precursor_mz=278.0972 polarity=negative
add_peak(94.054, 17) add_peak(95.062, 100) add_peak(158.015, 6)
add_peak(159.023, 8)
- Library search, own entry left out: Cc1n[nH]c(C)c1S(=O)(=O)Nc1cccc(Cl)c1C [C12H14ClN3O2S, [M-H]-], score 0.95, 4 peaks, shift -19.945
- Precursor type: [M-H]-
- Which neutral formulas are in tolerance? C21H13N (-1.2 ppm), C13H17N3O2S (+1.2 ppm), C12H19ClFNO3 (+2.6 ppm), C10H16ClF2N5 (-6.3 ppm), C9H17N3O7 (-7.8 ppm); 25 CHNOPSFCl formulas within 10 ppm
- Candidate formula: C13H17N3O2S
- Which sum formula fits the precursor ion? C13H16N3O2S-
- Label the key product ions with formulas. 159.023 C5H7N2O2S-; 95.062 C5H7N2-; 94.054 C5H6N2-
- Determine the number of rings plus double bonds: 7
- Enter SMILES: Cc1ccc(NS(=O)(=O)c2c(C)n[nH]c2C)c(C)c1
- MS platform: Bruker timsTOF Pro 2
- Which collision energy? 40 eV
- Collision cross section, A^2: 163.6
